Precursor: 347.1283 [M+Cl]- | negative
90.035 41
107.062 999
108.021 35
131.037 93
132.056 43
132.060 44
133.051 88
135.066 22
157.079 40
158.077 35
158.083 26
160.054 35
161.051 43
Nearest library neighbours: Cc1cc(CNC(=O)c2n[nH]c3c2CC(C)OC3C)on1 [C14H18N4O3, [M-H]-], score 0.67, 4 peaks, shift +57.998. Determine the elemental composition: C17H20N4O2. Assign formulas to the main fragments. 132.056 C7H6N3-; 107.062 C6H7N2-; 90.035 C6H4N-. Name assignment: 3-(6-methylpyridin-3-yl)-1-[(2R,3S)-2-(pyridin-4-yl)oxan-3-yl]urea. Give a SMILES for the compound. Cc1ccc(NC(=O)NC2CCCOC2c2ccncc2)cn1. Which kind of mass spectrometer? Bruker timsTOF Pro 2. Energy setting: 60 eV. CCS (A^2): 263.1.
